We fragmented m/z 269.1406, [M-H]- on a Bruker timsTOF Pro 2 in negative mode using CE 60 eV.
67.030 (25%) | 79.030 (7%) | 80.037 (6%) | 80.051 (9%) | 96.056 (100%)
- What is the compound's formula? C15H18N4O
- Structure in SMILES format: O=C(NCc1cc[nH]n1)NCC1(c2ccccc2)CC1
